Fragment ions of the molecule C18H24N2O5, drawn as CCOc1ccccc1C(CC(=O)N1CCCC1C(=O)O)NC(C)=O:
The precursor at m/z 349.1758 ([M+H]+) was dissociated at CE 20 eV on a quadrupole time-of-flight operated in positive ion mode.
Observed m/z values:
#1 192.1026: 1.00
#2 175.0759: 0.79
#3 147.0446: 0.49
#4 114.0552: 0.43
#5 234.1129: 0.40
#6 149.0967: 0.40
#7 290.1386: 0.34
#8 248.1283: 0.33
#9 168.1137: 0.29
#10 349.1755: 0.10
#11 177.0916: 0.06
#12 149.0596: 0.05
#13 116.0709: 0.05
#14 121.0651: 0.03
CCS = 181.8
